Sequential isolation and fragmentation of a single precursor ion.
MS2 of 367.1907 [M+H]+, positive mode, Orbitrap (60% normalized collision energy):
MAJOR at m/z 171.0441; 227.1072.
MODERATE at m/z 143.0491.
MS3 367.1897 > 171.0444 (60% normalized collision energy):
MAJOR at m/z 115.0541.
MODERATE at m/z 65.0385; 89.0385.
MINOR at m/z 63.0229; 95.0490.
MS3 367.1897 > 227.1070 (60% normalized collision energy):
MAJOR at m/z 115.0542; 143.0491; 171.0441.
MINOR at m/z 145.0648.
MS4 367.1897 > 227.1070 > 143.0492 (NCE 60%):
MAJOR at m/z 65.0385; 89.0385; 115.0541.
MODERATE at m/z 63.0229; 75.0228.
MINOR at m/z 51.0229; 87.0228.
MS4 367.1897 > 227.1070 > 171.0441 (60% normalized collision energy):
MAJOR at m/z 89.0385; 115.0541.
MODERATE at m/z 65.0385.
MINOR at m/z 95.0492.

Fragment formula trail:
C23H27O4+ -(C12H20O2)-> C11H7O2+
C23H27O4+ -(C8H12O2)-> C15H15O2+ -(C5H8O)-> C10H7O+
C23H27O4+ -(C8H12O2)-> C15H15O2+ -(C4H8)-> C11H7O2+
Question: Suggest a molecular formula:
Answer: C23H26O4
Question: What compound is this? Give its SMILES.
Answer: CC1(C)CC(=O)C(C2C3=C(CC(C)(C)CC3=O)Oc3ccccc32)C(=O)C1
